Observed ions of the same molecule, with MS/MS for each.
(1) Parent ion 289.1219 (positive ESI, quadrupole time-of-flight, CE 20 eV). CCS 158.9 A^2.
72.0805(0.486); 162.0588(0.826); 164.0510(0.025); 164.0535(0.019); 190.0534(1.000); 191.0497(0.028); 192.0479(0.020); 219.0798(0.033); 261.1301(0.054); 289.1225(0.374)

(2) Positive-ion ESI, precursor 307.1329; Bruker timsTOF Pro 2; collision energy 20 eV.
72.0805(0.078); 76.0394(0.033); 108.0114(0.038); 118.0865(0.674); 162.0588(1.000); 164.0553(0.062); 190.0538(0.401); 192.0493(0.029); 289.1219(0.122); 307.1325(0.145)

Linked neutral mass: 306.1252 from 289.1219 as [M+H-H2O]+, 306.1256 from 307.1329 as [M+H]+
Molecular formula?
C12H22N2O5S
Which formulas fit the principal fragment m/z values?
from the [M+H]+ precursor, 289.1219 C12H21N2O4S+; 190.0538 C7H12NO3S+; 162.0588 C6H12NO2S+; 118.0865 C5H12NO2+; 72.0805 C4H10N+
Translate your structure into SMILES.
CC(C)N(CC(=O)O)C(=O)C1CCN(S(C)(=O)=O)CC1
